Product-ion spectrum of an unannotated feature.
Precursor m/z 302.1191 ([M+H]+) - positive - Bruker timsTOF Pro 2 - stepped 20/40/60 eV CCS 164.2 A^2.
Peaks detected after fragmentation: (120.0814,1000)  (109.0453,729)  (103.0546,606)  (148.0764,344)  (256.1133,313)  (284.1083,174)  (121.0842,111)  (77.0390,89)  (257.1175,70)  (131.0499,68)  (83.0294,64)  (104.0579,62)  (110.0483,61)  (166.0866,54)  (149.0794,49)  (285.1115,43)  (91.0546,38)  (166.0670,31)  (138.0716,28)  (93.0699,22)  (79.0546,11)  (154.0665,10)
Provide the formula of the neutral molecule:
C17H16FNO3
What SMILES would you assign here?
c1ccccc1C(CNC(=O)Cc1ccc(F)cc1)C(=O)O
